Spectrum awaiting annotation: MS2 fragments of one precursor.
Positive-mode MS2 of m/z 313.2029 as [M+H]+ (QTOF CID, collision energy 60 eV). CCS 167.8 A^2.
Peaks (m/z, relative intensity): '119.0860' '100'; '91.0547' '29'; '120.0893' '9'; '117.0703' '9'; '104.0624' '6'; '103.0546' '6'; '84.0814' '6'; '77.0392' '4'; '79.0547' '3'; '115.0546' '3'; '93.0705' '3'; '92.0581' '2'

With [M+H]+ as the ion type, we get M = 313.2029 - 1.0073 = 312.1956.
Of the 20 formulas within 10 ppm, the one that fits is C18H24N4O (+2.0 ppm, RDBE 9).
Proposed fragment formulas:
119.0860 C9H11+, loss of C9H14N4O
117.0703 C9H9+, loss of C9H16N4O
104.0624 C8H8+, loss of C10H17N4O
103.0546 C8H7+, loss of C10H18N4O
91.0547 C7H7+, loss of C11H18N4O; benzyl/tropylium
84.0814 C5H10N+, loss of C13H15N3O
77.0392 C6H5+, loss of C12H20N4O; phenyl
Annotation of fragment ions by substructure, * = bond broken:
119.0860 *Cc1ccc(C)cc1C
117.0703 *Cc1ccc(C)cc1C
104.0624 *c1ccc(C)cc1C
103.0546 *c1ccc(C)cc1C
Taken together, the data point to Cc1ccc(CCC(=O)N2CCCC2Cn2ccnn2)c(C)c1 (C18H24N4O).
